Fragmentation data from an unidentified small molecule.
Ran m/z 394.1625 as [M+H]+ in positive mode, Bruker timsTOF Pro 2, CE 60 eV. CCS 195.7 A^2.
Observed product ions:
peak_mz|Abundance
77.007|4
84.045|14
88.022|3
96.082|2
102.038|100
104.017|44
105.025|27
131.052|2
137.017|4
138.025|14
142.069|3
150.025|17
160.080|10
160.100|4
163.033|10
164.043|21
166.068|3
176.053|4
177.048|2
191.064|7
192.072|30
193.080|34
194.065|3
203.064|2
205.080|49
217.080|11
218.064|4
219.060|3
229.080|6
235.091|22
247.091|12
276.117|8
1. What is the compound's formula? C19H27N3O2S2
2. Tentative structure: C(CN1CCS(=O)CC1(C)C)C(=O)Nc1sc2c(c1C#N)CCCCC2
